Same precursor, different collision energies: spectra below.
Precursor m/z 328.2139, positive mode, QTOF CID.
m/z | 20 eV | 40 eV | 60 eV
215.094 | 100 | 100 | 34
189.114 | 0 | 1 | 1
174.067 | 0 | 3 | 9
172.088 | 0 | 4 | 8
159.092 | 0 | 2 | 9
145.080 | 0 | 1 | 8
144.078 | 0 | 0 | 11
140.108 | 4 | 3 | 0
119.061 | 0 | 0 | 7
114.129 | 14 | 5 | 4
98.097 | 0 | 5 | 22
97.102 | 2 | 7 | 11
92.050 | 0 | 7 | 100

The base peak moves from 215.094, C11H11N4O+, at the lowest energy to 92.050, C6H6N+, at the highest.
Which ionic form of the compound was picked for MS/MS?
[M+H]+
Note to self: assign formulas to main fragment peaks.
215.094 C11H11N4O+, 114.129 C7H16N+, 98.097 C6H12N+, 97.102 C7H13+, 92.050 C6H6N+
Identify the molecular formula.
C18H25N5O
SMILES:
Cc1ccnc(-n2nc(C)cc2NC(=O)N2CC(C)CC2(C)C)c1
